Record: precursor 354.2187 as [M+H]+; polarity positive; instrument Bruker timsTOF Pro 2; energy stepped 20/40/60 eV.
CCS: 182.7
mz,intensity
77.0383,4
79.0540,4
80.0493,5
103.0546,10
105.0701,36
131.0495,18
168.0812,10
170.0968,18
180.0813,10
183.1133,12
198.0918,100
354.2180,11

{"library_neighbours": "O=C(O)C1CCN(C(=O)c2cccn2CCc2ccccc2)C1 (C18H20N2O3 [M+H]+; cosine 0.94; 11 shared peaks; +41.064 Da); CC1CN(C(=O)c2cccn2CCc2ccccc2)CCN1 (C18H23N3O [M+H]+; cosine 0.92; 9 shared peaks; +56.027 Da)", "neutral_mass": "353.2103", "formula": "C21H27N3O2", "groups": "amide; benzene ring; piperidine", "smiles": "CC(=O)NCC1CCN(C(=O)c2cccn2CCc2ccccc2)CC1"}
